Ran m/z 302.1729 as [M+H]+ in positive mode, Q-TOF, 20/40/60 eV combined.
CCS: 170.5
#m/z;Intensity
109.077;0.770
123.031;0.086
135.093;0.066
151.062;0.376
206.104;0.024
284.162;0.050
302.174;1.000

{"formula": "C14H19N7O", "smiles": "Cn1ncc2c1CCCN(C(=O)c1nc3n(n1)CCCN3)C2", "name": "1-methyl-5-{4H,5H,6H,7H-[1,2,4]triazolo[1,5-a]pyrimidine-2-carbonyl}-1H,4H,5H,6H,7H,8H-pyrazolo[4,3-c]azepine"}
